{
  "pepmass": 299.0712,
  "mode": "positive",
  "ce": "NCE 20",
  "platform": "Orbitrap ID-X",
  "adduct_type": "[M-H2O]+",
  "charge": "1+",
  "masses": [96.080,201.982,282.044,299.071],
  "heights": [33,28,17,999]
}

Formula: C15H15N3O3S
Smiles: Cn1c(=O)n(CC2CCCO2)c(=O)c2c3cccnc3sc21
